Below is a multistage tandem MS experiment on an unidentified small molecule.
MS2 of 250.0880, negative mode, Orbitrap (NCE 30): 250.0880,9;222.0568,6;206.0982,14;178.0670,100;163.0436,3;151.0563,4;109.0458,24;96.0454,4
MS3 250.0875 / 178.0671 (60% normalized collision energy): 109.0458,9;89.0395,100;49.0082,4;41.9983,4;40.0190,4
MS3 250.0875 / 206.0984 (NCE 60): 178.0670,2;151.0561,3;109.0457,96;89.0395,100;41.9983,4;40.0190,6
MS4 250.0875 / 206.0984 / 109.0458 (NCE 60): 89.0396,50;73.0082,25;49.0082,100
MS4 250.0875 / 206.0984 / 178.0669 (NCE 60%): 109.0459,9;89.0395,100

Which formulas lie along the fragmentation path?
C13H13FNO3-, minus C3H4O2 gives C10H9FNO-
C13H13FNO3-, minus CO2 gives C12H13FNO-, minus C5H7NO gives C7H6F-
C13H13FNO3-, minus CO2 gives C12H13FNO-, minus C2H4 gives C10H9FNO-
In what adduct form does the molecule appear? [M-H]-
What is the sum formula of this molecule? C13H14FNO3
Structure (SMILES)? Cc1cc(F)cc(C(=O)NC2(C(=O)O)CCC2)c1
